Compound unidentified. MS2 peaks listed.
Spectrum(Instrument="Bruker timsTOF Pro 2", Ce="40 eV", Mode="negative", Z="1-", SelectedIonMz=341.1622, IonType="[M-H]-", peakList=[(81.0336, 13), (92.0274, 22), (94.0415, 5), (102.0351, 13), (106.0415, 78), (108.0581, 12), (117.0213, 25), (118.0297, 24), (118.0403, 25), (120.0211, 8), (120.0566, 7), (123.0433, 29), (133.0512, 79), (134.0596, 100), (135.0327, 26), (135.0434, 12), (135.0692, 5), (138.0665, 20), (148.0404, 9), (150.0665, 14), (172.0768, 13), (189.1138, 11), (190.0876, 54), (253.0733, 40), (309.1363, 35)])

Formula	C18H22N4O3
Smiles	COC1CC(c2ncn[nH]2)N(C(=O)c2ccc(OCC3CC3)cc2)C1
